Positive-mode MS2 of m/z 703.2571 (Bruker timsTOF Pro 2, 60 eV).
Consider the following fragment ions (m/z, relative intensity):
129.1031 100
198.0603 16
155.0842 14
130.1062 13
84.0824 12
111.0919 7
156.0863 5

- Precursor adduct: [2M+H]+
- Top-ranked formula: C16H21N3O4S
- Formula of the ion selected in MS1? C32H43N6O8S2+
- Which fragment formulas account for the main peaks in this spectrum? 129.1031 C6H13N2O+, 111.0919 C6H11N2+, 84.0824 C5H10N+
- Structure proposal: C1CCN(C)C(=O)C1NC(=O)NCC1CS(=O)(=O)c2ccccc21
